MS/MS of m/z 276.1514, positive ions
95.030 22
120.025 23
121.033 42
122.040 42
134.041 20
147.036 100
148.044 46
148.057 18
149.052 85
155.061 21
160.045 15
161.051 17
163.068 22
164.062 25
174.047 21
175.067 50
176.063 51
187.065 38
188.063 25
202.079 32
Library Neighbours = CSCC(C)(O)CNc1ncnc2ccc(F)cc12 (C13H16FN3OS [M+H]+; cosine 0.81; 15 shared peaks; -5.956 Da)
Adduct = [M+H]+
Formula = C15H18FN3O
Precursor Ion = C15H19FN3O+
Rdbe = 8
Groups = benzene ring, pyrimidine, aryl fluoride
Smiles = CC1(C)CCC(CNc2ncnc3ccc(F)cc23)O1
Instrument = Bruker timsTOF Pro 2
Collision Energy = 60 eV
Ccs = 164.5
